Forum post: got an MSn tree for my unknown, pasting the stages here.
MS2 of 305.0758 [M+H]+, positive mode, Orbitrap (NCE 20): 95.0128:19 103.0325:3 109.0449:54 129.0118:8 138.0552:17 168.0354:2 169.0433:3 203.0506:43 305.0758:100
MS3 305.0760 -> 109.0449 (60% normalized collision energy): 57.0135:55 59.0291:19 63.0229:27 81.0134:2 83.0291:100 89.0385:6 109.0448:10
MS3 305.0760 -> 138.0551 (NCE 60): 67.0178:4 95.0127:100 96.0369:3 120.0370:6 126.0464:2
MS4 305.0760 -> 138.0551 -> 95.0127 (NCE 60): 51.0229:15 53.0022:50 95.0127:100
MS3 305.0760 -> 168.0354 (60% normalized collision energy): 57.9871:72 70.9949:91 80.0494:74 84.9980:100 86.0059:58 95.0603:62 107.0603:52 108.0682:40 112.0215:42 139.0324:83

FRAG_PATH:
C15H14FN2O2S+ -(C8H8N2O2S)-> C7H6F+
C15H14FN2O2S+ -(C8H6FNS)-> C7H8NO2+ -(C2H5N)-> C5H3O2+
C15H14FN2O2S+ -(C8H6FO)-> C7H8N2OS+
Question: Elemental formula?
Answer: C15H13FN2O2S
Question: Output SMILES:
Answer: O=C(c1ccco1)N1CCN=C1SCc1cccc(F)c1
